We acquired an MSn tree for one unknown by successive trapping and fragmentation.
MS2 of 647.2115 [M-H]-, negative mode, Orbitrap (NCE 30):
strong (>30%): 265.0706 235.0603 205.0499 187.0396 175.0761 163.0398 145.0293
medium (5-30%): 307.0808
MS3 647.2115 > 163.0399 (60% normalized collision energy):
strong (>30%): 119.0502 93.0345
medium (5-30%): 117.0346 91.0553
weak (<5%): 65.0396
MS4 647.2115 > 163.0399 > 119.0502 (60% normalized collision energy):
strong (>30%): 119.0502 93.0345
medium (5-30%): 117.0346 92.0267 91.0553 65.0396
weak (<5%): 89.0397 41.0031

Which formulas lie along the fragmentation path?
C35H35O12- -(C26H28O9)-> C9H7O3- -(CO2)-> C8H7O-
{"formula": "C35H36O12", "smiles": "CC1CC(OC2OC(COC(=O)C=Cc3ccc(O)cc3)C(OC(=O)C=Cc3ccc(O)cc3)C(O)C2O)Cc2cc(O)cc(O)c21", "name": "feroxin B"}
